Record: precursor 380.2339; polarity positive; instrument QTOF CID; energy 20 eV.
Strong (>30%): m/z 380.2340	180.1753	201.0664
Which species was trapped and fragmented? [M+H]+
Molecular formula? C23H29N3O2
Can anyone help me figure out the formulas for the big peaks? 201.0664 C11H9N2O2+, 180.1753 C12H22N+
Chemical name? 2-{3-[2-({bicyclo[2.2.1]heptan-2-yl}methyl)pyrrolidin-1-yl]-3-oxopropyl}-3,4-dihydroquinazolin-4-one
Tentative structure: O=C(CCc1nc2ccccc2c(=O)[nH]1)N1CCCC1CC1CC2CCC1C2
